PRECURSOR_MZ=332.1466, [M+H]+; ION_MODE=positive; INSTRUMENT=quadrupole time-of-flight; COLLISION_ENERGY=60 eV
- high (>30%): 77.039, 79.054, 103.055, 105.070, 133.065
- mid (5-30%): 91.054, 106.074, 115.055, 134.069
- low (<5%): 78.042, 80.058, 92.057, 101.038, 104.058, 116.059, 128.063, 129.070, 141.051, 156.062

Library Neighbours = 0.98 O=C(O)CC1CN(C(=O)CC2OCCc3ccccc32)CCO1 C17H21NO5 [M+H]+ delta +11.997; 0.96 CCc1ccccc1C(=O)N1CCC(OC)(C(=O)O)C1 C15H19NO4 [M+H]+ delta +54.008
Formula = C19H19F2NO2
Diagnostic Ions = 91.054 = benzyl/tropylium, 77.039 = phenyl
Smiles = C(C)(F)(F)c1cccc(NC(=O)CC2OCCc3ccccc32)c1
